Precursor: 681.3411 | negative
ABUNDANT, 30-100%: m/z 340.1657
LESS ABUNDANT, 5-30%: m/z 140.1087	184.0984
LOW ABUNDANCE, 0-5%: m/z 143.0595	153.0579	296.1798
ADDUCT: [2M-H]-
FORMULA: C19H23N3O3
FRAGMENTS: 340.1657 C19H22N3O3-; 184.0984 C9H14NO3-; 140.1087 C8H14NO-
GROUPS: carboxylic acid; amide; benzene ring; pyrazole
SMILES: CN(Cc1cnn(-c2ccccc2)c1)C(=O)C1CCCC(C(=O)O)C1
INSTRUMENT: Bruker timsTOF Pro 2
COLLISION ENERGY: 60 eV
CCS: 256.8
